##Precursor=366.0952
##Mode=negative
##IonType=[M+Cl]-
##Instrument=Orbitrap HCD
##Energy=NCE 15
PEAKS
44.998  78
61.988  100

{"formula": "C13H16F3N5O2", "smiles": "COC(C(=O)NCc1cc(C(F)(F)F)nn1C)c1cnn(C)c1"}
